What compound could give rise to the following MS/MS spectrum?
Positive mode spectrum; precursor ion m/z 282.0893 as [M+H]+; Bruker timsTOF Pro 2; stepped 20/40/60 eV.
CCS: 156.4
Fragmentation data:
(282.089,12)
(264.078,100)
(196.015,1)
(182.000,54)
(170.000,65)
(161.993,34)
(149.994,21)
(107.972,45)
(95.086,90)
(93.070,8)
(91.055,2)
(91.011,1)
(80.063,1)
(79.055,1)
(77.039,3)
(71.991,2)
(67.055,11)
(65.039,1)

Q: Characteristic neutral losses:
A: H2O (water) to 264.078
Q: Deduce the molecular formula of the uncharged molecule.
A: C10H14F3N3OS
Q: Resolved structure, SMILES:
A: OC1CCCCC1CNc1nc(C(F)(F)F)ns1
